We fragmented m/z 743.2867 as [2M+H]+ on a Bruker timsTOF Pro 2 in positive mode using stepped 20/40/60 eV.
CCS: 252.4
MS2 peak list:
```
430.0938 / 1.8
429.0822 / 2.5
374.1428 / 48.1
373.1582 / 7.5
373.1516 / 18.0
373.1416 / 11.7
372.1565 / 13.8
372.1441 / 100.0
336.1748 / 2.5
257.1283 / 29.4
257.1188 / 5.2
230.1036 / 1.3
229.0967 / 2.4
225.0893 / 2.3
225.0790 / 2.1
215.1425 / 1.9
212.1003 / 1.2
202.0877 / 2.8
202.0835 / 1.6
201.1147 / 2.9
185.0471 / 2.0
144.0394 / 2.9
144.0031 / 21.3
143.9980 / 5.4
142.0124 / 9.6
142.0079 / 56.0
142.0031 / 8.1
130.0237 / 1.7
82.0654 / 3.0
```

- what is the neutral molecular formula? C20H22ClN3O2
- 2D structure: c12cc(OC)ccc1[nH]cc2C1CCN(C(=O)c2cc(Cl)cn2C)CC1
